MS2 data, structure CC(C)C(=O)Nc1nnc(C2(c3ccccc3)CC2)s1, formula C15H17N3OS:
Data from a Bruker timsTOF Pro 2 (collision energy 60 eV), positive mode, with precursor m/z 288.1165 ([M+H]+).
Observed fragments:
INTENSE (above 30% of base peak): m/z 115.0547 [C9H7+] 117.0678 189.0362 120.0032 91.0543 [C7H7+] 143.0732
MODERATE (5-30%): m/z 147.0144 103.0544 [C8H7+] 130.0653 148.0215 146.0068 75.0015 134.0194 147.0270 142.0655 77.0387 [C6H5+]
